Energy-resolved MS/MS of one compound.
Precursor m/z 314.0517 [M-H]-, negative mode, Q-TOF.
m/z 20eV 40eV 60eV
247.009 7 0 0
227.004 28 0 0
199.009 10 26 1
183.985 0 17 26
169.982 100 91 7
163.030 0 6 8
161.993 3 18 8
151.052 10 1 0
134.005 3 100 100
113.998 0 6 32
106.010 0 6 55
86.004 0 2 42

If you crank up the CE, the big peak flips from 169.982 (C7H2ClFNO-) to 134.005 (C7HFNO-).
Q: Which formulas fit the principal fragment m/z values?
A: 227.004 C9H5ClFN2O2-, 169.982 C7H2ClFNO-, 161.993 C6H3ClF2N-, 134.005 C7HFNO-, 106.010 C6HFN-
Q: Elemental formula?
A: C13H12ClF2N3O2
Q: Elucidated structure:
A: CC(CC#N)N(C)C(=O)C(=O)Nc1c(F)cc(Cl)cc1F
